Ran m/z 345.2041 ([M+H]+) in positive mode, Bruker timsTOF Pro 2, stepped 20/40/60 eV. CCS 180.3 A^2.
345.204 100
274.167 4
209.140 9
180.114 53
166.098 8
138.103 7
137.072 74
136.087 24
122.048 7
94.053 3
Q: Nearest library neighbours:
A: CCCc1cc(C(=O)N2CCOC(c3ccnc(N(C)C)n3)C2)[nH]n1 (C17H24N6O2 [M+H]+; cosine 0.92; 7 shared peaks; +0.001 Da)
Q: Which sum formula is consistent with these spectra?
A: C17H24N6O2
Q: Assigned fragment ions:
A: 274.167 C14H20N5O+; 209.140 C10H17N4O+; 180.114 C9H14N3O+; 166.098 C8H12N3O+; 138.103 C7H12N3+; 137.072 C7H9N2O+; 136.087 C7H10N3+; 94.053 C5H6N2+
Q: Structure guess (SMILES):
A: CC(C)c1cc(C(=O)N2CCOC(c3ccnc(N(C)C)n3)C2)n[nH]1
